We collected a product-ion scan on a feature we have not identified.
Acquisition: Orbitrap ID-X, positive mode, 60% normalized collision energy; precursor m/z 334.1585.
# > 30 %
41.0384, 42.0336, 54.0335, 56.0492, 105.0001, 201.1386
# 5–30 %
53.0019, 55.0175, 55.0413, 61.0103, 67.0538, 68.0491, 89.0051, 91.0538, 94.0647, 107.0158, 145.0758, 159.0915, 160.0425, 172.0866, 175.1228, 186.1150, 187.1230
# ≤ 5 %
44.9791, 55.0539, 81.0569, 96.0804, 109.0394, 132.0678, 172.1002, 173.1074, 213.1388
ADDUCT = [M+H]+
FORMULA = C17H23N3O2S
SMILES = CC(C)(C)c1nc2ccccc2n1C1CN(S(=O)(=O)C2CC2)C1
